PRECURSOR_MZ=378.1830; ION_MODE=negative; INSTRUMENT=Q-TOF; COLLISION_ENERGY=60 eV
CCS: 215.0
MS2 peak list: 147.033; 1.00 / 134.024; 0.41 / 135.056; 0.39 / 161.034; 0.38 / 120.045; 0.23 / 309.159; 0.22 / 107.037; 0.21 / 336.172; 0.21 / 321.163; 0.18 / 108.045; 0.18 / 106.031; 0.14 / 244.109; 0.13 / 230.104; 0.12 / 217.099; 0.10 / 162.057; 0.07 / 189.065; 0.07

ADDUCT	[M-H]-
NEUTRAL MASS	379.1896
PRECURSOR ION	C22H24N3O3-
FRAGMENTS	336.172 C20H22N3O2-; 309.159 C19H21N2O2-; 161.034 C8H5N2O2-; 147.033 C8H5NO2-; 135.056 C7H7N2O-; 134.024 C7H4NO2-; 120.045 C7H6NO-; 107.037 C6H5NO-
FORMULA	C22H25N3O3
RDBE	12
GROUPS	amide, lactam, tertiary amine, benzene ring, piperidine
SMILES	CN1C(=O)COc2ccc(NC(=O)C3CCN(Cc4ccccc4)CC3)cc21
NAME	1-benzyl-N-(4-methyl-3-oxo-3,4-dihydro-2H-1,4-benzoxazin-6-yl)piperidine-4-carboxamide
